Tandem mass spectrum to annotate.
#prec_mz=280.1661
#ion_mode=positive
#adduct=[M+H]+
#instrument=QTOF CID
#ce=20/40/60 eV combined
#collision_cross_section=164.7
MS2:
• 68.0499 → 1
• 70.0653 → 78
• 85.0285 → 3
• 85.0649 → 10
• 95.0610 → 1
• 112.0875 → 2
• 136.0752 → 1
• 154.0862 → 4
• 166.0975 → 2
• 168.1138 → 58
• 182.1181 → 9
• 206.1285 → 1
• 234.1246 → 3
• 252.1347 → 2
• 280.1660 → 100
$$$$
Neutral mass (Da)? 279.1583
Formula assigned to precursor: C14H22N3O3+
What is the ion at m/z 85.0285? C4H5O2+
What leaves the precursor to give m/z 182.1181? C4H6N2O
Molecular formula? C14H21N3O3
Substructure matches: amide, pyrrolidine
Molecular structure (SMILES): CCOC1CC1C(=O)N1CCCC1c1noc(CC)n1
